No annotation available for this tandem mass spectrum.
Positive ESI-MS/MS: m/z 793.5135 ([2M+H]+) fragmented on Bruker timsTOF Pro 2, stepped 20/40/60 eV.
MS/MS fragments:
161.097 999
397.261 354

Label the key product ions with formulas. 397.261 C23H33N4O2+; 161.097 C11H13O+. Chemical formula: C23H32N4O2. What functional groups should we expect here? lactam; secondary amine; benzene ring; pyrazole. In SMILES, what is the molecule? Cc1nn(C)c(C)c1C1C(CNCc2ccc3c(c2)CC(C)(C)O3)CC(=O)N1C.
